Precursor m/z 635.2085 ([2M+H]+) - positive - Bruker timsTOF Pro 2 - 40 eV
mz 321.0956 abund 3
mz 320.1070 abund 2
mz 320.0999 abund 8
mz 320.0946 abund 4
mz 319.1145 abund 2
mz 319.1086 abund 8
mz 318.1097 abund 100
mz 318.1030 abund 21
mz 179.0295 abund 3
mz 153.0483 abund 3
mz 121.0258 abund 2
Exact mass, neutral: 317.0998. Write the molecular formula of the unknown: C16H16FN3OS. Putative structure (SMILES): Cc1ccc(CNC(=O)c2cc3c(C)nn(C)c3s2)cc1F.
